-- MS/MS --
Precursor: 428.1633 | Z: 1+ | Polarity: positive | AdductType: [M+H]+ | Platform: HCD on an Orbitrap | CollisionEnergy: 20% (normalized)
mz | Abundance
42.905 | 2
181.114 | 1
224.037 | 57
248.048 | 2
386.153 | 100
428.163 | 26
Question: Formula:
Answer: C22H25N3O4S
Question: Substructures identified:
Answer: amide; ketone; aniline nitrogen; sulfonamide; benzene ring; piperazine
Question: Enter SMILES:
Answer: CC(=O)c1ccc(N2CCN(C(=O)c3cccc(N4CCCS4(=O)=O)c3)CC2)cc1
